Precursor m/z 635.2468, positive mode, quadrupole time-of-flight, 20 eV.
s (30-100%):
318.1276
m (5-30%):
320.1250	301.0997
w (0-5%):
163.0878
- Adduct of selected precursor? [2M+H]+
- Enter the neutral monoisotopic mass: 317.1198
- Which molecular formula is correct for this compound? C16H19N3O2S
- Substructure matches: amide; aniline nitrogen; benzene ring; thiophene
- 2D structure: CC(Nc1cccc(C(N)=O)c1)C(=O)NCCc1cccs1
